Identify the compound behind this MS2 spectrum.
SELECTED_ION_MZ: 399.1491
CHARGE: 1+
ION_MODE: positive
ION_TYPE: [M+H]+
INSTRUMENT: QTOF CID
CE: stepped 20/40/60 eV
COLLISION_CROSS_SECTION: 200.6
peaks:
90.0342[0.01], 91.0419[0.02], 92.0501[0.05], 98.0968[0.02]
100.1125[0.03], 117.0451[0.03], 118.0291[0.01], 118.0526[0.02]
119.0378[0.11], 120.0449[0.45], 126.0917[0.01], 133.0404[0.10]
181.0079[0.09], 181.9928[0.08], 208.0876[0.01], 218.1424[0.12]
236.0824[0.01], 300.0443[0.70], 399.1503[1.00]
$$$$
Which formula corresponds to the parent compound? C20H22N4O3S. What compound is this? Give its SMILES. CC1CCCCN1C(=O)c1ccc(NS(=O)(=O)c2c[nH]c3ncccc23)cc1.
